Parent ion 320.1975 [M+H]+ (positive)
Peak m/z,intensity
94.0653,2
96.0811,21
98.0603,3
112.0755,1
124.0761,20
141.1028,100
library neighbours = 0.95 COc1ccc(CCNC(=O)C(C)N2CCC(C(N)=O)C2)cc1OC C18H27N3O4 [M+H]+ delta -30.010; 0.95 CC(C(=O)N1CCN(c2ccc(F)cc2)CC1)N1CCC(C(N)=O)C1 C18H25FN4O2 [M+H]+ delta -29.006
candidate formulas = C17H25N3O3 (+2.0 ppm), C15H30NO4P (-3.2 ppm), C15H24F3N3O (+9.6 ppm); 16 CHNOPSFCl formulas within 10 ppm
formula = C17H25N3O3
fragments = 141.1028 C7H13N2O+, 124.0761 C7H10NO+, 98.0603 C5H8NO+, 96.0811 C6H10N+
smiles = COc1ccc(CCNC(=O)C(C)N2CCC(C(N)=O)C2)cc1
instrument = Bruker timsTOF Pro 2
collision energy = 40 eV
ccs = 172.8
